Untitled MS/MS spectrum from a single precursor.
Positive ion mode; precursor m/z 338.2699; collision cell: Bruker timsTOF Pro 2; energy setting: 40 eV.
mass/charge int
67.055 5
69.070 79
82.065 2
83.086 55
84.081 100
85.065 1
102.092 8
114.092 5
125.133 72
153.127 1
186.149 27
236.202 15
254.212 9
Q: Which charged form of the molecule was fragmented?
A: [M+H]+
Q: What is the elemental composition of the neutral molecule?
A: C20H35NO3
Q: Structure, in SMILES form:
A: CC1CC(C(=O)N2CCC(OC3CCOCC3)CC2)CC(C)(C)C1
